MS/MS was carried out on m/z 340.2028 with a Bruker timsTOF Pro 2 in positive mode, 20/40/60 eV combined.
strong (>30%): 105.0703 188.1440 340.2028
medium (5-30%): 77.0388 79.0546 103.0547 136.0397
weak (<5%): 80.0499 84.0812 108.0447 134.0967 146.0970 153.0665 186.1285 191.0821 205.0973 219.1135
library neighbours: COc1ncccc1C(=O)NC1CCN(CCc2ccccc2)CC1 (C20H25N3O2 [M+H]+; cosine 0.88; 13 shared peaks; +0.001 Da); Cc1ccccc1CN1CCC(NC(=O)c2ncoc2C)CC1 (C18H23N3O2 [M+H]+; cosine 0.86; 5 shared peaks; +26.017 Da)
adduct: [M+H]+
candidate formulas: C12H27ClFN7O (+1.6 ppm), C20H25N3O2 (+2.5 ppm), C19H30ClNO2 (-2.9 ppm), C14H30ClN3O4 (+9.0 ppm), C18H24F3N3 (+9.7 ppm); 29 CHNOPSFCl formulas within 10 ppm
formula: C20H25N3O2
fragments: 219.1135 C12H15N2O2+, 188.1440 C13H18N+, 136.0397 C7H6NO2+, 105.0703 C8H9+, 103.0547 C8H7+, 79.0546 C6H7+, 77.0388 C6H5+
rdbe: 10
groups: amide, tertiary amine, benzene ring, pyridine, piperidine
smiles: Cn1ccc(C(=O)NC2CCN(CCc3ccccc3)CC2)cc1=O
name: 1-methyl-2-oxo-N-[1-(2-phenylethyl)piperidin-4-yl]-1,2-dihydropyridine-4-carboxamide
